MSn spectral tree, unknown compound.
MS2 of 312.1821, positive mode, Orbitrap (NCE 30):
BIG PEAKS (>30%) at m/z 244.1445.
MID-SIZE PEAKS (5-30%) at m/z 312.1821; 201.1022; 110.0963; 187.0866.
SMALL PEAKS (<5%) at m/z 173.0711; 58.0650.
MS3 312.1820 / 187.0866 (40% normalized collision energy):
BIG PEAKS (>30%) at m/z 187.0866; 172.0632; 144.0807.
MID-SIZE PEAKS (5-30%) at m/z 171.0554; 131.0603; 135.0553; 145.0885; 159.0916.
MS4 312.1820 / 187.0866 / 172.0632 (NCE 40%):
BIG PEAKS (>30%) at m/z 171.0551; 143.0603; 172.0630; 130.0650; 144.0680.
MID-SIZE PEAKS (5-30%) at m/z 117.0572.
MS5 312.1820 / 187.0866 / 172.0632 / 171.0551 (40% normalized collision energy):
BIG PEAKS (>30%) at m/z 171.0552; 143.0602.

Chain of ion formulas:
C17H22N5O+, minus C6H11N3 gives C11H11N2O+, minus CH3 gives C10H8N2O+, minus H gives C10H7N2O+
Precursor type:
[M+H]+
Which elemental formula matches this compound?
C17H21N5O
Connectivity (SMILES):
c1(=O)[nH]c2ccccc2n1C1CCN(CCn2cccn2)CC1
